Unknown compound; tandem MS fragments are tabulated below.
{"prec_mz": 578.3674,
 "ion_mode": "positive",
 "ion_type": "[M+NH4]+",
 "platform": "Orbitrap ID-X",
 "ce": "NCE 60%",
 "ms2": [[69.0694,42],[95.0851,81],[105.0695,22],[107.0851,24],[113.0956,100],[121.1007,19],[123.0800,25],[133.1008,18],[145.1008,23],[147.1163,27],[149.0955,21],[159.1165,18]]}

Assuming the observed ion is [M+NH4]+, M is 578.3674 - 18.0338 = 560.3336 Da.
The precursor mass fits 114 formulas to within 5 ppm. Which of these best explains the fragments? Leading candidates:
C29H40N10O2 0.0 ppm, 100%
C33H49FO4S 0.0 ppm, 100%
C32H48O8 -2.4 ppm, 100%
Tied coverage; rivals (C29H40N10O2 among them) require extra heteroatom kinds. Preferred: C32H48O8, -2.4 ppm, RDBE 9.
Going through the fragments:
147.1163 C11H15+, loss of C21H37NO8
123.0800 C8H11O+, loss of C24H41NO7
113.0956 C7H13O+, loss of C25H39NO7
95.0851 C7H11+, loss of C25H41NO8
69.0694 C5H9+, loss of C27H43NO8; prenyl cation
Which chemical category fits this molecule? Steroids and steroid derivatives
Spectrum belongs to Dihydrocucurbitacin b (C32H48O8); structure given as CC(=O)OC(C)(C)CCC(=O)C(C)(O)C1C(O)CC2(C)C3CC=C4C(CC(O)C(=O)C4(C)C)C3(C)C(=O)CC12C.
